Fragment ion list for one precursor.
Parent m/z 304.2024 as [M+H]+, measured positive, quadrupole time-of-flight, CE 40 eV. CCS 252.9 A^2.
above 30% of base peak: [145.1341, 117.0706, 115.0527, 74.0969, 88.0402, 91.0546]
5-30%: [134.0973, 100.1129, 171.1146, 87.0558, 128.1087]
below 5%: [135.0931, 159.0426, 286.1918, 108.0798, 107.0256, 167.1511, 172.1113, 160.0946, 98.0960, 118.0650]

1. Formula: C17H25N3O2
2. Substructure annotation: amide; urea; benzene ring
3. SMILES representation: C1(c2ccccc2)CC1NC(=O)NC(C)C(=O)NC(C)CC
